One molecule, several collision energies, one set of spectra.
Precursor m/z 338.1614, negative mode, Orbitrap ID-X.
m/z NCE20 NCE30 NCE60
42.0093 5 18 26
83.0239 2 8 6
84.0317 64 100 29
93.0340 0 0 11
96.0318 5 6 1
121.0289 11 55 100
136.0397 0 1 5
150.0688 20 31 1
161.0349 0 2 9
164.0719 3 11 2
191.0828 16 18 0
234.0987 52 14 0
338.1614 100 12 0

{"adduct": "[M-H]-", "formula": "C18H21N5O2", "smiles": "c1cc(COc2c(CNc3nn[nH]n3)cccc2OCC)ccc1C"}
